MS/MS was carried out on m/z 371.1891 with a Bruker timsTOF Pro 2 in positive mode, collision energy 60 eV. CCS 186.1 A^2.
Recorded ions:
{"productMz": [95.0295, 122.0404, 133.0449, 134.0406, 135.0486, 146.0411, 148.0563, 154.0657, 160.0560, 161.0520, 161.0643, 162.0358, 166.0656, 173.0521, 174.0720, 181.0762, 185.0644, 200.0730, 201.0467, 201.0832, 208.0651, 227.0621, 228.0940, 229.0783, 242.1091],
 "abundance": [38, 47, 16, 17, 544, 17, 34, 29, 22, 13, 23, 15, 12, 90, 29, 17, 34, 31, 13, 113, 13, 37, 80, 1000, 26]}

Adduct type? [M+H]+. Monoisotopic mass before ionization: 370.1805. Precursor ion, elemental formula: C20H24FN4O2+. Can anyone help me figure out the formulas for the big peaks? 229.0783 C13H10FN2O+, 228.0940 C13H11FN3+, 201.0832 C12H10FN2+, 173.0521 C10H6FN2+, 95.0295 C6H4F+. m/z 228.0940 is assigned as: C13H11FN3+. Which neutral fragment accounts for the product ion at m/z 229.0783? C7H14N2O. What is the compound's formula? C20H23FN4O2. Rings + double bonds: 11. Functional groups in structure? amide; lactam; benzene ring; pyrazole; aryl fluoride. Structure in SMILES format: CCN1CCCN(C(=O)c2nn(-c3ccccc3F)c3c2CCC3)CC1=O. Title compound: 1-ethyl-4-[1-(2-fluorophenyl)-1H,4H,5H,6H-cyclopenta[c]pyrazole-3-carbonyl]-1,4-diazepan-2-one.
